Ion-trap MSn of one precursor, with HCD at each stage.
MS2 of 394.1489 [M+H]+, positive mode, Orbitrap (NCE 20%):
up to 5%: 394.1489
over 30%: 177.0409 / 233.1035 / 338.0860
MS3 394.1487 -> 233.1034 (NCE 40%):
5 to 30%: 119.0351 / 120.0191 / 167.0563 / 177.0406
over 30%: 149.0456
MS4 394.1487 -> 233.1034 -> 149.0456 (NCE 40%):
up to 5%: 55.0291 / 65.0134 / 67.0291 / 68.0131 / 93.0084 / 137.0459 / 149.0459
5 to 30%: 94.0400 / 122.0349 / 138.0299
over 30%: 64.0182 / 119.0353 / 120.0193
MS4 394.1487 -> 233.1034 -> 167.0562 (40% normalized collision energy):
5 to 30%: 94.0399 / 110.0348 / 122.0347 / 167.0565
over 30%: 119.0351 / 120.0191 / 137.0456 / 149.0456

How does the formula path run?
C18H19F3N5O2+ -(C7H6F3N)-> C11H13N4O2+ -(C5H8O)-> C6H5N4O+
Q: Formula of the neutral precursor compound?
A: C18H18F3N5O2
Q: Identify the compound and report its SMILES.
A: CC(C)(C)n1ncc2c(=O)n(CC(=O)Nc3ccccc3C(F)(F)F)cnc21
